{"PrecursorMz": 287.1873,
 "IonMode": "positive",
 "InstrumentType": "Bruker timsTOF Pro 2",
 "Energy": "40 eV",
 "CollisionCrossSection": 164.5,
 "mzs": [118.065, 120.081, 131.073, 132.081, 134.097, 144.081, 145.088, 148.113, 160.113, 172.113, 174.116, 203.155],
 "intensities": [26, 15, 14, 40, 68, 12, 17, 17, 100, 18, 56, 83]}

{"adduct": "[M+H]+", "formula": "C16H22N4O", "smiles": "CCC1CN(C)c2ccccc2CN1Cc1nnc(C)o1"}
